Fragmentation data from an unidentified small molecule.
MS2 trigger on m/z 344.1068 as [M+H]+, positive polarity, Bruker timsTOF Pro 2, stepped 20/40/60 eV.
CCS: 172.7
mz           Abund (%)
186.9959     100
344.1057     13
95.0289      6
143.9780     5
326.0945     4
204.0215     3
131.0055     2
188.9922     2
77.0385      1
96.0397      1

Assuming [M+H]+, what neutral mass results? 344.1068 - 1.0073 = 343.0995 Da.
77 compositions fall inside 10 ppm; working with C16H19ClFNO4 (+2.5 ppm; RDBE 7).
Assign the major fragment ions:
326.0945 C16H18ClFNO3+, loss of water (H2O)
186.9959 C8H5ClFO2+, loss of C8H15NO2
143.9780 C6H2ClFO+, loss of C10H18NO3
95.0289 C6H4F+, loss of C10H16ClNO4
For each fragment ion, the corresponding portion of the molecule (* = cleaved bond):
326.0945 *C1CC(NC(=O)c2c(F)cc(OC)cc2Cl)C12CCOCC2
186.9959 *C(=O)c1c(F)cc(OC)cc1Cl
143.9780 *Oc1cc(F)c(*)c(Cl)c1
Final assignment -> 2-chloro-6-fluoro-N-[(1R,3R)-3-hydroxy-7-oxaspiro[3.5]nonan-1-yl]-4-methoxybenzamide, C16H19ClFNO4, COc1cc(F)c(C(=O)NC2CC(O)C23CCOCC3)c(Cl)c1
